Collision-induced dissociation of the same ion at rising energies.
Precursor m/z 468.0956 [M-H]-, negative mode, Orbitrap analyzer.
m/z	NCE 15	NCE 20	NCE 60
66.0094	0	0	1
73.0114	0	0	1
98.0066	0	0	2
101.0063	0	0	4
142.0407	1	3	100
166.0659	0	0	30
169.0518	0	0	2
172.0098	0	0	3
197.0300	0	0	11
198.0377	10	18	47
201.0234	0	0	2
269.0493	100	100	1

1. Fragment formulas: 269.0493 C13H9N4OS-; 198.0377 C12H8NS-; 197.0300 C12H7NS-; 166.0659 C12H8N-
2. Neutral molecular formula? C25H19N5OS2
3. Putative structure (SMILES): c1ccc2c(c1)Sc1ccccc1N2C(=O)C(CC)Sc1nnc2c(n1)[nH]c1ccccc12
4. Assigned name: inauhzin
